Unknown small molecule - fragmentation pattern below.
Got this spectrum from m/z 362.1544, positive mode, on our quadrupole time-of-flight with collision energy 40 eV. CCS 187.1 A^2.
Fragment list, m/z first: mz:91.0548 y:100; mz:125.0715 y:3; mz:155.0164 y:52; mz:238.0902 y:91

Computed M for [M+H]+: 362.1544 - 1.0073 = 361.1471
Of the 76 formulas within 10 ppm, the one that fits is C18H23N3O3S (+3.1 ppm, RDBE 9).
Fragment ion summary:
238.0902 C12H16NO2S+, loss of C6H8N2O
155.0164 C7H7O2S+, loss of C11H17N3O
125.0715 C6H9N2O+, loss of C12H15NO2S
91.0548 C7H7+, loss of C11H17N3O3S
Proposed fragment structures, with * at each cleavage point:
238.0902 *C1CCCCN1S(=O)(=O)c1cccc(C)c1
155.0164 *S(=O)(=O)c1cccc(C)c1
125.0715 *c1nnc(C2CCC2)o1
91.0548 *c1cccc(C)c1
All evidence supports C18H23N3O3S with the connectivity Cc1cccc(S(=O)(=O)N2CCCCC2c2nnc(C3CCC3)o2)c1.
